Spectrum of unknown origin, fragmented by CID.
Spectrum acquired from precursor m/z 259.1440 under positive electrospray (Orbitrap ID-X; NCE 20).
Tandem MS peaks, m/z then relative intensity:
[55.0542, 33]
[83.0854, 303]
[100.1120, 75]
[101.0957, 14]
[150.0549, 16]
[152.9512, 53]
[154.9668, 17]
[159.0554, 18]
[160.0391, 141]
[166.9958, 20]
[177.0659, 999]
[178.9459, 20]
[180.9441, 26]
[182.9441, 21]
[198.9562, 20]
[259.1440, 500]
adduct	[M+H-H2O]+
neutral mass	276.1474
fragments	177.0659 C9H9N2O2+, 160.0391 C9H6NO2+, 100.1120 C6H14N+, 83.0854 C6H11+, 55.0542 C4H7+
formula	C15H20N2O3
rdbe	7
groups	amide, alcohol, benzene ring
smiles	CC(C)(O)C(C)(C)NC(=O)Cc1noc2ccccc12
